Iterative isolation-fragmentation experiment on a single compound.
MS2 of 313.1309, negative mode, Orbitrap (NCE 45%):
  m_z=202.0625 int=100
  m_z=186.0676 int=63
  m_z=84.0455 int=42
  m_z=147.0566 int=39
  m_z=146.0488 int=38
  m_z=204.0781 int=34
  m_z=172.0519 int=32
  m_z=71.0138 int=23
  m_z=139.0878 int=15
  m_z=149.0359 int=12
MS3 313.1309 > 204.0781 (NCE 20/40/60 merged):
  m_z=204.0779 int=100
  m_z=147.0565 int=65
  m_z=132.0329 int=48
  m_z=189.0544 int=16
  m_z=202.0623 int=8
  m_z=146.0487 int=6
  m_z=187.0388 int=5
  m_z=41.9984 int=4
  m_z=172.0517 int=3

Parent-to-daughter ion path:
C16H17N4O3- -(C6H7NO)-> C10H10N3O2-
{"adduct": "[M-H]-", "formula": "C16H18N4O3", "smiles": "O=c1[nH]c2ccc(C(=O)N(C)Cc3conc3CC)cc2n1C"}
